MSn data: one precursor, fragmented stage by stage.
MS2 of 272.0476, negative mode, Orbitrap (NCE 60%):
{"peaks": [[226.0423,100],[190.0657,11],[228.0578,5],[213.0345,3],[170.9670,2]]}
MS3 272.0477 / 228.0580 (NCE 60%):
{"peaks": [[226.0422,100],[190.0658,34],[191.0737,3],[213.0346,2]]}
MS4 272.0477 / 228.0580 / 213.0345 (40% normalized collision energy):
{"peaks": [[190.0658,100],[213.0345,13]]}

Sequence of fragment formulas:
C15H11ClNO2-, minus CO2 gives C14H11ClN-, minus CH3 gives C13H8ClN-
Adduct	[M-H]-
Formula	C15H12ClNO2
Smiles	CC(C(=O)O)c1ccc2c(c1)[nH]c1ccc(Cl)cc12
Name	carprofen
